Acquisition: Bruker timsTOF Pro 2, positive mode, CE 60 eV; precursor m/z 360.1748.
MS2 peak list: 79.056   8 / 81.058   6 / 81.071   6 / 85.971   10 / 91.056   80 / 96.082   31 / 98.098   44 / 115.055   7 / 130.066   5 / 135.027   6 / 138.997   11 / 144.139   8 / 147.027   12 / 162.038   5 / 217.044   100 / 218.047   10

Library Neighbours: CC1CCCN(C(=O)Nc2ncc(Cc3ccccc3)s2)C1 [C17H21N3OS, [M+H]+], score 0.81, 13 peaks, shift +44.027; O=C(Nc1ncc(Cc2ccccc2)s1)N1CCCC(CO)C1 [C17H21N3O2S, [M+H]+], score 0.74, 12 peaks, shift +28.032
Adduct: [M+H]+
Candidate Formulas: C19H25N3O2S (+2.2 ppm), C9H23F2N9O2S (+3.3 ppm), C14H26ClN7S (+4.5 ppm), C15H25N3O7 (-4.8 ppm), C18H24F3NO3 (-9.2 ppm); 64 CHNOPSFCl formulas within 10 ppm
Formula: C19H25N3O2S
Precursor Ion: C19H26N3O2S+
Fragments: 217.044 C11H9N2OS+, 98.098 C6H12N+, 91.056 C7H7+
Groups: urea; benzene ring; piperidine; thiazole
Smiles: CCOCC1CCCN(C(=O)Nc2ncc(Cc3ccccc3)s2)C1
